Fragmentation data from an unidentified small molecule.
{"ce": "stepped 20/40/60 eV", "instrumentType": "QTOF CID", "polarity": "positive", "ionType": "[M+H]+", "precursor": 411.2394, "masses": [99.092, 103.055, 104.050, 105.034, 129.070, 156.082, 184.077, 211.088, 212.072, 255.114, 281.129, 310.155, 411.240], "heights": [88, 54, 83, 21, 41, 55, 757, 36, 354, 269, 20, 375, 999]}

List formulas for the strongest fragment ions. 310.155 C18H20N3O2+; 255.114 C15H15N2O2+; 212.072 C13H10NO2+; 211.088 C13H11N2O+; 184.077 C12H10NO+; 156.082 C11H10N+; 99.092 C5H11N2+. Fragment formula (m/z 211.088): C13H11N2O+. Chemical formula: C23H30N4O3. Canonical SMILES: CCC(C)NC(=O)CN1CCN(C(=O)c2nc(-c3ccccc3)oc2C2CC2)CC1.
